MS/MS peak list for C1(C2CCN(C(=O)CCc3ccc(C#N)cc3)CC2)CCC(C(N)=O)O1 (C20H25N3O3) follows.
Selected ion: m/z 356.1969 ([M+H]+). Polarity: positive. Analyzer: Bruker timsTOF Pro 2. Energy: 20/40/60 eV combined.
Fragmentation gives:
m/z 91.0551 7.1, 103.0549 10.3, 107.0863 5.8, 109.1019 8.5, 110.0971 8.5, 119.0862 6.8, 130.0658 29.2, 136.1127 6.5, 152.1076 9.3, 154.1232 52.1, 164.1076 6.1, 181.1342 6.1, 182.1182 5.7, 199.1447 35.0, 311.1763 28.6, 356.1981 100.0.
